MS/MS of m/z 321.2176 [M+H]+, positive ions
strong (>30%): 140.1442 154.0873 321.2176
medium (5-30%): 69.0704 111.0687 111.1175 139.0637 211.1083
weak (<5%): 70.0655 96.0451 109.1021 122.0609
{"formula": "C18H28N2O3", "fragments": "211.1083 C10H15N2O3+, 154.0873 C8H12NO2+, 140.1442 C9H18N+, 111.0687 C6H9NO+, 69.0704 C5H9+", "smiles": "C1CC(NCC(=O)Nc2cc(OC)cc(OC)c2)CC(C)C1C", "instrument": "Bruker timsTOF Pro 2", "collision_energy": "stepped 20/40/60 eV", "ccs": "187.2"}
